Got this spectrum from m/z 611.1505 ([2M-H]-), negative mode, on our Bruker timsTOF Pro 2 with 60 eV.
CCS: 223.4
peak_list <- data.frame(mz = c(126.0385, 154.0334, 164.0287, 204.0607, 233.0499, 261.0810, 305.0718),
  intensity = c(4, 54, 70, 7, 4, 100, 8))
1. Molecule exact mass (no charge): 306.0787
2. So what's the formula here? C13H14N4O3S
3. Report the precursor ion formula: C26H27N8O6S2-
4. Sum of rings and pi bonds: 9
5. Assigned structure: Cn1cc(-c2ncc(C(=O)N3CCCC3C(=O)O)s2)cn1
